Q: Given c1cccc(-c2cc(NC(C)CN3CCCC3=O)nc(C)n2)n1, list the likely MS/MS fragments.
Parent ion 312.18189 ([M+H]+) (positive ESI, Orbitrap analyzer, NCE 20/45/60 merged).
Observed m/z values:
41.03845:25 55.05400:36 58.06489:105 69.03316:317 70.06480:22 98.05967:31 98.09606:122 126.09100:999 131.06004:46 137.07052:38 170.07103:29 187.09762:164 294.17204:30 312.18185:537
